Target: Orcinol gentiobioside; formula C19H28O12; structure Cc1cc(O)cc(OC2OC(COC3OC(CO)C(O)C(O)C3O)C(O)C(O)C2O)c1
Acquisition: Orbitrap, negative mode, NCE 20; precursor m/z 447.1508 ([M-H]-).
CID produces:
# abundant (> 30 %)
89.024, 101.024, 119.034, 179.055, 221.066, 323.097, 447.150
# less abundant (5–30 %)
59.013
